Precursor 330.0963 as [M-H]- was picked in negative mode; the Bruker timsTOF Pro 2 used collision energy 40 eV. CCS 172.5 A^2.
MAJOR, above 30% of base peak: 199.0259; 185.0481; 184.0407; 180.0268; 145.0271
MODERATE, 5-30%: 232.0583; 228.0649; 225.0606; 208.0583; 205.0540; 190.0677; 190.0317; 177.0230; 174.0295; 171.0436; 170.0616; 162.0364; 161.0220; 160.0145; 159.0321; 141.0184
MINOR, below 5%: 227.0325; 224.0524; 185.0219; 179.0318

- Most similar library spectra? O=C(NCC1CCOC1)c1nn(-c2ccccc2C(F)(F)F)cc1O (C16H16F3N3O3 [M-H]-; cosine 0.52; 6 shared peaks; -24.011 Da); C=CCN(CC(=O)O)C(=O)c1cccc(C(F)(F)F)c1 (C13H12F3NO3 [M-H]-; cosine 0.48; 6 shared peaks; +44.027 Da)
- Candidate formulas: C15H16F3NO4 (+1.3 ppm), C11H18FN7S2 (-4.0 ppm), C9H17F3N5O3P (+4.4 ppm), C14H22NO4PS (+8.6 ppm); 63 CHNOPSFCl formulas within 10 ppm
- Which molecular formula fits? C15H16F3NO4
- Assign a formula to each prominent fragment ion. 225.0606 C11H9F2NO2-; 199.0259 C9H4F3NO-; 185.0481 C11H7NO2-; 184.0407 C11H6NO2-; 145.0271 C7H4F3-
- Molecule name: 2-{N-ethyl-1-[2-(prop-2-en-1-yloxy)-5-(trifluoromethyl)phenyl]formamido}acetic acid
- Give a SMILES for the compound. C=CCOc1ccc(C(F)(F)F)cc1C(=O)N(CC)CC(=O)O
